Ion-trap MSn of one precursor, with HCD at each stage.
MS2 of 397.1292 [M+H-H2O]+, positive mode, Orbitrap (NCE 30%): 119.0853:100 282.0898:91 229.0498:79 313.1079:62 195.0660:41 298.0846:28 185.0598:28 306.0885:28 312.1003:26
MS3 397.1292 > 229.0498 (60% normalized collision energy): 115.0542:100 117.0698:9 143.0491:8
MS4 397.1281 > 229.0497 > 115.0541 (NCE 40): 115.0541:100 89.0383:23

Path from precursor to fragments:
C22H21O7+ -(C9H12O3)-> C13H9O4+ -(C4H2O4)-> C9H7+
Formula	C22H22O8
Class	Lignan lactones / Podophyllotoxins
Np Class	Shikimates and Phenylpropanoids > Lignans
Smiles	C12C(=O)OCC1C(O)c1cc3c(cc1C2c1cc(OC)c(OC)c(OC)c1)OCO3
